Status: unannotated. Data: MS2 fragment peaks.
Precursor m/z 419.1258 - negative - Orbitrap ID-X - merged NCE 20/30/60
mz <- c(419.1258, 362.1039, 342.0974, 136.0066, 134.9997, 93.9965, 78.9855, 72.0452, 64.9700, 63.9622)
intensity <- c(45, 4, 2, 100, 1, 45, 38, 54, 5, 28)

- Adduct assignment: [M-H]-
- Anyone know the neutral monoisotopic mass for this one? 420.1331
- Ion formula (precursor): C18H22F3N2O4S-
- Peak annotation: 362.1039 C16H19F3NO3S-, 93.9965 CH4NO2S-, 78.9855 CH3O2S-, 72.0452 C3H6NO-, 64.9700 HO2S-, 63.9622 O2S-
- How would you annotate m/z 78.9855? CH3O2S-
- What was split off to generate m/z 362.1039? C2H3NO
- Formula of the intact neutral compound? C18H23F3N2O4S
- Calc. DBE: 7
- Which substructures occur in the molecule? amide; sulfone; benzene ring; piperidine; trifluoromethyl
- Molecular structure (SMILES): CNC(=O)CS(=O)(=O)C1CCN(C(=O)CCc2ccc(C(F)(F)F)cc2)CC1
